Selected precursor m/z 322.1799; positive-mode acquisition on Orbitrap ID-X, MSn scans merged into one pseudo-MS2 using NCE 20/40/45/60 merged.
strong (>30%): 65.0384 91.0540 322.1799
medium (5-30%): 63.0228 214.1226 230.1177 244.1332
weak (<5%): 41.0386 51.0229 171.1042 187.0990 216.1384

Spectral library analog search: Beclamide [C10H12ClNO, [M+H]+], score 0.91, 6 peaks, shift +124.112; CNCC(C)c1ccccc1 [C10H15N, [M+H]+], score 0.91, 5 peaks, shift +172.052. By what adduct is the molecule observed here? [M+H]+. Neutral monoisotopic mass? 321.1729. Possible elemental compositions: C21H23NO2 (-0.8 ppm), C13H27N3O4S (+1.2 ppm), C14H23N7S (-2.9 ppm), C15H29Cl2N3 (-3.8 ppm); 14 CHNOPSFCl formulas within 5 ppm. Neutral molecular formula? C21H23NO2. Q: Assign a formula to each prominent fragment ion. 214.1226 C14H16NO+; 91.0540 C7H7+; 65.0384 C5H5+. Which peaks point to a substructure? 91.0540 = benzyl/tropylium. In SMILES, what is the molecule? COc1ccc2c(c1)C(=O)N(Cc1ccccc1)C1CCCCC21. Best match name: 5-benzyl-8-methoxy-1,3,4,4a,5,10b-hexahydro-6(2H)-phenanthridinone.
